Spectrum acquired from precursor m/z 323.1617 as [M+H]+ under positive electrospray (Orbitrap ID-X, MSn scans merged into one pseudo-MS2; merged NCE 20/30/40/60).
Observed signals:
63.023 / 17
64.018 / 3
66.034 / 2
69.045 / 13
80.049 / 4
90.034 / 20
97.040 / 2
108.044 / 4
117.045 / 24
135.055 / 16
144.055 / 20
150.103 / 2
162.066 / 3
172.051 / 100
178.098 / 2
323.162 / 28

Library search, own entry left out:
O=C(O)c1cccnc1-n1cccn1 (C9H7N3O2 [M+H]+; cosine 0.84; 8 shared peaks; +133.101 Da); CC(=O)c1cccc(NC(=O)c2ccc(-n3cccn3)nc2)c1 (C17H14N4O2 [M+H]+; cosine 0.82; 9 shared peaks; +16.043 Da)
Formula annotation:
C17H18N6O
Write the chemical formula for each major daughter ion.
172.051 C9H6N3O+, 144.055 C8H6N3+, 117.045 C7H5N2+, 90.034 C6H4N+, 63.023 C5H3+
Loss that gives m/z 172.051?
C8H13N3
Annotation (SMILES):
O=C(c1ccc(-n2cccn2)nc1)N1CCCC(c2ccn[nH]2)C1
